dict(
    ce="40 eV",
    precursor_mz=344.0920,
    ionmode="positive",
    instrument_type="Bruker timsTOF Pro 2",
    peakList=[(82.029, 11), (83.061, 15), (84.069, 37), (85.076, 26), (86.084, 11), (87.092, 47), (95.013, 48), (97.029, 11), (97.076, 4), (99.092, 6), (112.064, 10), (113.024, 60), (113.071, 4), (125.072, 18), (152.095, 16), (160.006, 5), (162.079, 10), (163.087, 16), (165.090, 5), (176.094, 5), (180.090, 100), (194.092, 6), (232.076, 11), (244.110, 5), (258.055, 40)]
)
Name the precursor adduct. [M+H]+. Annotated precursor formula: C13H18N3O6S+. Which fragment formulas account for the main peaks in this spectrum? 180.090 C9H12N2O2+; 113.024 C5H5O3+; 95.013 C5H3O2+. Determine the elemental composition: C13H17N3O6S. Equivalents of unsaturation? 7. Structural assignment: O=C(O)C1(C(=O)N2CCN(S(=O)(=O)Cc3ccon3)CC2)CC1. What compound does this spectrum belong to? 1-{4-[(1,2-oxazol-3-yl)methanesulfonyl]piperazine-1-carbonyl}cyclopropane-1-carboxylic acid.
